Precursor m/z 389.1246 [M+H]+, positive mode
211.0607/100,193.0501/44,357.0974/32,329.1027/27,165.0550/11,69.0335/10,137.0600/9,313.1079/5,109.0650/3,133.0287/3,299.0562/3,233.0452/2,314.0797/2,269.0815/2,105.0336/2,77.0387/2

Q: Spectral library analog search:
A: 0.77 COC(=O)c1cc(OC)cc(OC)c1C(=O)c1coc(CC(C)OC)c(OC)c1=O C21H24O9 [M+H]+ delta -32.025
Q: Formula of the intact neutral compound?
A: C20H20O8
Q: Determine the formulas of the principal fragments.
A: 357.0974 C19H17O7+; 329.1027 C18H17O6+; 211.0607 C10H11O5+; 193.0501 C10H9O4+; 165.0550 C9H9O3+
Q: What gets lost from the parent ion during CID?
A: CH4O (methanol) to 357.0974
Q: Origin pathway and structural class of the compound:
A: Polyketides / Cyclic polyketides
Q: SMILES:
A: CC=Cc1occ(C(=O)c2c(OC)cc(OC)cc2C(=O)OC)c(=O)c1OC
Q: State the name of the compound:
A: 3-O-methylfunicone
Q: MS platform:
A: Orbitrap ID-X
Q: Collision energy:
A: 30% (normalized)
